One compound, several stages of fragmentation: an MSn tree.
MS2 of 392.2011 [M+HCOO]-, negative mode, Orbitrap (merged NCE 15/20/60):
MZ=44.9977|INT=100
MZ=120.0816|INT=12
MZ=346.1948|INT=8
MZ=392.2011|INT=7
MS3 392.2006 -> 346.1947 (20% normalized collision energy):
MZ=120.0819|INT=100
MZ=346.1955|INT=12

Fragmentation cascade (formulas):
C20H30N3O3S- -(CH2O2)-> C19H28N3OS-
formula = C19H29N3OS
smiles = Cc1ccc(NC(=O)NCC2CCN(C3CCSC3)CC2)cc1C
